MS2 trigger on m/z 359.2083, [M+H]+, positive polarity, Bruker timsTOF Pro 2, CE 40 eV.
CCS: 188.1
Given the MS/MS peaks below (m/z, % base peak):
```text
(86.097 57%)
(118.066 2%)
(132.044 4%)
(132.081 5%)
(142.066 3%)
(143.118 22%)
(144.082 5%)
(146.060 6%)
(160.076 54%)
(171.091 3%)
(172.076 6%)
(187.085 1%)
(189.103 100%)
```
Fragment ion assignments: 189.103 C11H13N2O+, 172.076 C11H10NO+, 160.076 C10H10NO+, 146.060 C9H8NO+, 144.082 C10H10N+, 143.118 C7H15N2O+, 132.081 C9H10N+, 86.097 C5H12N+
Formula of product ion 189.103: C11H13N2O+
Any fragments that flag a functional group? 86.097 = leucine/isoleucine immonium
Chemical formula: C19H26N4O3
Rings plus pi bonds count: 9
Molecular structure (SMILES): CC(C)CC(NC(=O)CN)C(=O)N1CCC2(C1)C(=O)Nc1ccccc12
